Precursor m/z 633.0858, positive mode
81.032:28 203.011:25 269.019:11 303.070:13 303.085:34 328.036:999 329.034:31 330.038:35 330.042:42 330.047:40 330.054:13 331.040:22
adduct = [2M+Na]+
formula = C13H11N3O4S
groups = carboxylic acid; thioether; furan
smiles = OC(=O)CSc1nnc(-c2ccco2)n1Cc1ccco1
instrument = Bruker timsTOF Pro 2
collision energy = 40 eV
ccs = 231.5
